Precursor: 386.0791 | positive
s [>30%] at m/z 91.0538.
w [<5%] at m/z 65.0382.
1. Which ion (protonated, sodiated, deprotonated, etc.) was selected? [M+H]+
2. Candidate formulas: C20H16ClNO5 (+0.3 ppm), C11H18ClF2N7S2 (-0.9 ppm), C10H17ClFN7O4S (-4.4 ppm), C9H18ClF2N3O9 (+4.8 ppm); 90 CHNOPSFCl formulas within 5 ppm
3. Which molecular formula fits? C20H16ClNO5
4. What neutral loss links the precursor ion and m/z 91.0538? C13H10ClNO5
5. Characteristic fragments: 91.0538 = benzyl/tropylium
6. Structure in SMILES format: COc1ccc(Cl)cc1NC(=O)c1cc(=O)c(OCc2ccccc2)co1
7. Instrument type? Orbitrap ID-X
8. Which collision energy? merged NCE 15/20/60
